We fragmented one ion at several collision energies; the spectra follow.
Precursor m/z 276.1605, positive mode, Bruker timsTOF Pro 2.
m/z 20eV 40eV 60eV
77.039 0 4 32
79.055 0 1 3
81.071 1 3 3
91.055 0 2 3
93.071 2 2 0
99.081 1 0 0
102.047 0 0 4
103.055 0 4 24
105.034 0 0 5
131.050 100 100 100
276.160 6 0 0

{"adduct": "[M+H]+", "fragments": "131.050 C9H7O+; 103.055 C8H7+; 77.039 C6H5+", "formula": "C16H21NO3", "name": "2-(4-{[(1-benzofuran-2-yl)methyl]amino}oxan-4-yl)ethan-1-ol", "smiles": "OCCC1(NCc2cc3ccccc3o2)CCOCC1"}
